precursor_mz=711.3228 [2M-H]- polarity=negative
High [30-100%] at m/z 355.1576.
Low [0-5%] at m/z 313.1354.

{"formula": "C19H21FN4O2", "fragments": "355.1576 C19H20FN4O2-", "name": "2-amino-6-(1-{1-[(2-fluorophenyl)methyl]cyclopropanecarbonyl}pyrrolidin-3-yl)pyrimidin-4-ol", "smiles": "Nc1nc(O)cc(C2CCN(C(=O)C3(Cc4ccccc4F)CC3)C2)n1", "instrument": "Bruker timsTOF Pro 2", "collision_energy": "40 eV", "ccs": "277.2"}
